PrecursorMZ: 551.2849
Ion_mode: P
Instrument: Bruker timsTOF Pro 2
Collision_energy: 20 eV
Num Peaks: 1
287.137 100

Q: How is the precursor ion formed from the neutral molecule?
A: [2M+Na]+
Q: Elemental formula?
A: C14H20N2O3
